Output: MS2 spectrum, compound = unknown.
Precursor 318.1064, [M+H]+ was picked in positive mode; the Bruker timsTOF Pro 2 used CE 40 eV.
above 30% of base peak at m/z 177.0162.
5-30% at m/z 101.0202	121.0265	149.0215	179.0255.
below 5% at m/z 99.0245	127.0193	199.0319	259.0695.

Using [M+H]+, the arithmetic 318.1064 - 1.0073 gives 317.0991 Da for M.
Filtering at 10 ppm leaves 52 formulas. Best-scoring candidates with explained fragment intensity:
C13H14F3N3O3 +1.3 ppm, 100%
C11H11N9O3 +2.0 ppm, 100%
C9H13F2N9S +2.7 ppm, 100%
Explained-intensity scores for C13H14F3N3O3 and C11H11N9O3 are indistinguishable; the molecular formula is C13H14F3N3O3 (+1.3 ppm, RDBE 7).
Working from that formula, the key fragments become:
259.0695 C11H10F3N2O2+, loss of C2H5NO
179.0255 C8H4FN2O2+, loss of C5H11F2NO
149.0215 C6H4F3O+, loss of C7H11N3O2
121.0265 C5H4F3+, loss of C8H11N3O3
101.0202 C5H3F2+, loss of C8H12FN3O3
It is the C13H14F3N3O3 compound drawn as CC(=O)NC(C)(C)c1noc(-c2cc(C)oc2C(F)(F)F)n1.
